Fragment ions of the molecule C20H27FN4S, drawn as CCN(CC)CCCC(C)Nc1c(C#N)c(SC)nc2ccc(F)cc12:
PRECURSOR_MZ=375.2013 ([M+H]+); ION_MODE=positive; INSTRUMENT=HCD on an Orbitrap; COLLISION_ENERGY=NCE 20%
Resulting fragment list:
Large (> 30 %): 375.2008 [C20H28FN4S+]. Medium (5–30 %): 142.1586 [C9H20N+],302.1117 [C16H17FN3S+].
